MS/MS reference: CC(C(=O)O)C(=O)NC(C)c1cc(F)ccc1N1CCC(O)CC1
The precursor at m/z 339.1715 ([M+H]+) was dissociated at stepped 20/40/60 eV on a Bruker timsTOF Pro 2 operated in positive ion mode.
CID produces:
135.049(0.07) (C8H6FN+), 136.056(0.08) (C8H7FN+), 144.067(0.08) (C6H10NO3+), 148.057(0.15) (C9H7FN+), 149.064(0.08) (C9H8FN+), 150.073(0.20) (C9H9FN+), 162.072(0.24) (C10H9FN+), 163.080(0.13) (C10H10FN+), 176.088(0.05) (C11H11FN+), 178.103(0.37) (C11H13FN+), 196.114(0.16) (C11H15FNO+), 202.103(0.05) (C13H13FN+), 204.119(0.73) (C13H15FN+), 222.130(0.78) (C13H17FNO+), 295.181(0.06) (C16H24FN2O2+), 339.172(1.00) (C17H24FN2O4+)
